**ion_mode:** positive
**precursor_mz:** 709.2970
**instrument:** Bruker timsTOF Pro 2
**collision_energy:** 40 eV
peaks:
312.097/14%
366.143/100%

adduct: [2M+Na]+
neutral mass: 343.1532
formula: C18H21N3O4
rdbe: 10
smiles: COc1cc(OC)cc(N(C)C(=O)c2cnc(OCC3CC3)cn2)c1
name: 5-(cyclopropylmethoxy)-N-(3,5-dimethoxyphenyl)-N-methylpyrazine-2-carboxamide
